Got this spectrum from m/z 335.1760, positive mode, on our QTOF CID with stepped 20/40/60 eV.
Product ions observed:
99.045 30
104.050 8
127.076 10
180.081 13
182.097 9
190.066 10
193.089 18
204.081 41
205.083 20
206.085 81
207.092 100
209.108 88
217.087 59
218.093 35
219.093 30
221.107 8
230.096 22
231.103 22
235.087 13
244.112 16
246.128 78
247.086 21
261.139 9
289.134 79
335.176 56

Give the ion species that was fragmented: [M+H]+
Exact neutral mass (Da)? 334.1681
Determine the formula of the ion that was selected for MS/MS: C21H23N2O2+
Which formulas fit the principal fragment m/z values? 289.134 C19H17N2O+; 219.093 C15H11N2+; 209.108 C14H13N2+; 207.092 C14H11N2+; 206.085 C14H10N2+
The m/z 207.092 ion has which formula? C14H11N2+
Observed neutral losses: C2H6O (ethanol) to 289.134
Write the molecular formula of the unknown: C21H22N2O2
Index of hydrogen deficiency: 12
Detected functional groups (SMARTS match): amide; benzene ring; indole
Best-matching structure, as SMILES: CCOC1CC(C(=O)Nc2c(-c3ccccc3)[nH]c3ccccc23)C1
